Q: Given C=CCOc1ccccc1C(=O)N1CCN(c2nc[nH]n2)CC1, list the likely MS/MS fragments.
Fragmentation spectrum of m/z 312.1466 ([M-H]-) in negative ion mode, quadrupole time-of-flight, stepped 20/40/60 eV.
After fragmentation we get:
Large (> 30 %): [162.0558 [C9H8NO2-] / 312.1468 [C16H18N5O2-]]
Medium (5–30 %): [93.0352 [C6H5O-] / 109.0523 [C4H5N4-] / 135.0667 [C6H7N4-] / 136.0399 [C7H6NO2-] / 152.0946 [C6H10N5-] / 192.1256]
Small (≤ 5 %): [95.0366 [C3H3N4-] / 149.0832 / 176.0708 [C10H10NO2-]]
CCS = 179.6
